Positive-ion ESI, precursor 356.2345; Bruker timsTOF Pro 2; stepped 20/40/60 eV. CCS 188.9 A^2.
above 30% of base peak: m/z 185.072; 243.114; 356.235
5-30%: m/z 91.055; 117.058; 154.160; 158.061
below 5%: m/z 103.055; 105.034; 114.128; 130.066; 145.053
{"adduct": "[M+H]+", "formula": "C21H29N3O2", "name": "N-[1-(3,5-dimethylpiperidin-1-yl)propan-2-yl]-2-(5-phenyl-1,2-oxazol-3-yl)acetamide", "smiles": "CC1CC(C)CN(CC(C)NC(=O)Cc2cc(-c3ccccc3)on2)C1"}
